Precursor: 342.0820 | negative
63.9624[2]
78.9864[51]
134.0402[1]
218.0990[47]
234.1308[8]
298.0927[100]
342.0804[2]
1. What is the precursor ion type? [M-H]-
2. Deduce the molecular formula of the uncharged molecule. C15H18FNO5S
3. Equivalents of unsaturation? 7
4. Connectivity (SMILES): C1CC(C(=O)O)(C(=O)NCc2cc(F)ccc2CS(C)(=O)=O)C1
5. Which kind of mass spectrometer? Bruker timsTOF Pro 2
6. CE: 20 eV
7. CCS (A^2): 175.4
